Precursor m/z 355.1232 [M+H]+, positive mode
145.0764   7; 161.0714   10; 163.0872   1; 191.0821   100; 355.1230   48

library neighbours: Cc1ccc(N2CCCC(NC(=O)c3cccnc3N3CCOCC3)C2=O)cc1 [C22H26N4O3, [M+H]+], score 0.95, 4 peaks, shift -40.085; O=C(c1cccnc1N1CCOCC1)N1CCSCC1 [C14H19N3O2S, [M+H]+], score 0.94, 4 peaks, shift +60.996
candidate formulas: C12H17F3N4O5 (+2.3 ppm), C18H18N4O2S (+2.5 ppm), C17H22O6S (+6.3 ppm); 95 CHNOPSFCl formulas within 10 ppm
formula: C18H18N4O2S
groups: amide, benzene ring, pyridine, morpholine, thiazole
smiles: Cc1nc2ccc(NC(=O)c3cccnc3N3CCOCC3)cc2s1
name: N-(2-methyl-1,3-benzothiazol-6-yl)-2-(morpholin-4-yl)pyridine-3-carboxamide
instrument: Bruker timsTOF Pro 2
collision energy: 20 eV
ccs: 188.8
